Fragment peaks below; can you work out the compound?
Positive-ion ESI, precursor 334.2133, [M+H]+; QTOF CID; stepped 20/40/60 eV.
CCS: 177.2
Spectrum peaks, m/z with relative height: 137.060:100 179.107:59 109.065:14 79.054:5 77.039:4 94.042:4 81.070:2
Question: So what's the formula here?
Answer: C18H27N3O3
Question: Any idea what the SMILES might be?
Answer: COc1ccc(CN2CCC3C(C2)NC(=O)N3C)c(OC(C)C)c1
